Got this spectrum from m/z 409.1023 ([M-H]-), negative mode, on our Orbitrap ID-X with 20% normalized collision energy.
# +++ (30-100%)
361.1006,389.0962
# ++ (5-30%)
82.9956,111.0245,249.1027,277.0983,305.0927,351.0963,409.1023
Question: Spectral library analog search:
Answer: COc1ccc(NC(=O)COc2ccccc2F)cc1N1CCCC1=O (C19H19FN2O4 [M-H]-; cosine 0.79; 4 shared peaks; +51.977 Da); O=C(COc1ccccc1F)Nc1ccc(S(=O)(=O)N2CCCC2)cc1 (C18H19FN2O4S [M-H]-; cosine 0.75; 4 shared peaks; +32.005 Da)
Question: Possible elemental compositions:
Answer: C22H19FN2O3S (-1.1 ppm), C17H22F3O6P (-2.5 ppm), C11H16F2N8O7 (-3.5 ppm); 105 CHNOPSFCl formulas within 5 ppm
Question: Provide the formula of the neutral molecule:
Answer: C22H19FN2O3S
Question: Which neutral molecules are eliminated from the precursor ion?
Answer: FH (hydrogen fluoride) to 389.0962
Question: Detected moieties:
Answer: amide, benzene ring, thiophene, aryl fluoride
Question: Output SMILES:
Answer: O=C(COc1ccccc1F)Nc1ccc2c(c1)CN(C(=O)c1cccs1)CC2
